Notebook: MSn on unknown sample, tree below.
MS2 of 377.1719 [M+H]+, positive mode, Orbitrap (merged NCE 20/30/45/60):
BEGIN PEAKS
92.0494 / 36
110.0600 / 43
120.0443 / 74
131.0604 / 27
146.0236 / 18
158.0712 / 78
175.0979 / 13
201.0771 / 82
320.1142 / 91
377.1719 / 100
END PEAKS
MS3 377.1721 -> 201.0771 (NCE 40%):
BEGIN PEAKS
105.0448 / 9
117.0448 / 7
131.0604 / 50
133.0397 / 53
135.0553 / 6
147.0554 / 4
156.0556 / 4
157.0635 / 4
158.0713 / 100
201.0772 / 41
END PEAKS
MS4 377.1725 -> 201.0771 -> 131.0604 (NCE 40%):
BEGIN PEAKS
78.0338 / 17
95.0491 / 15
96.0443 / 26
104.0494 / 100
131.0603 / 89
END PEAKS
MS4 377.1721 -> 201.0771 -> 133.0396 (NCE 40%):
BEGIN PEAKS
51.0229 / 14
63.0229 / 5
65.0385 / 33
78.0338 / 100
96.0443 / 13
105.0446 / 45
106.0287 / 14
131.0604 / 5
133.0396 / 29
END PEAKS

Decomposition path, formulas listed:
C20H21N6O2+ -(C10H12N2O)-> C10H9N4O+ -(C2H2N2O)-> C8H7N2+
C20H21N6O2+ -(C10H12N2O)-> C10H9N4O+ -(C3H4N2)-> C7H5N2O+
{"formula": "C20H20N6O2", "smiles": "O=C(NCc1cccnc1-n1ccnc1)Nc1cccc(C(=O)NC2CC2)c1"}
